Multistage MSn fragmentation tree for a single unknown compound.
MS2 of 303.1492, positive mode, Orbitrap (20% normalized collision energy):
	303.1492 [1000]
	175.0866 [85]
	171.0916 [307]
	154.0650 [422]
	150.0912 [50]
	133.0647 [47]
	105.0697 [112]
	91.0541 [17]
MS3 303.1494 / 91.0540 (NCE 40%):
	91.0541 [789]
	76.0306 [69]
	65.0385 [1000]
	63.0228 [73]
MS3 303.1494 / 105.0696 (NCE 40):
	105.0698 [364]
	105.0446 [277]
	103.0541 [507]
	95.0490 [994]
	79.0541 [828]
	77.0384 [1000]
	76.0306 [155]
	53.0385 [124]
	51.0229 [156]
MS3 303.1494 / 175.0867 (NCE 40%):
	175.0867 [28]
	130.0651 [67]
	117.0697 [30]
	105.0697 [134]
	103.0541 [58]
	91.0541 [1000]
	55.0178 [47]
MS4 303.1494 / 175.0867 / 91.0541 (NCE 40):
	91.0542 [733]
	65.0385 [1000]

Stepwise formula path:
C20H19N2O+, minus C13H12N2O gives C7H7+
C20H19N2O+, minus C12H10N2O gives C8H9+
C20H19N2O+, minus C10H8 gives C10H11N2O+, minus C3H4N2O gives C7H7+
Question: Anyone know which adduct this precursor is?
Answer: [M+H]+
Question: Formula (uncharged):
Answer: C20H18N2O
Question: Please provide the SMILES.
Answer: O=C(CCc1ccccc1)NN=Cc1cccc2ccccc12
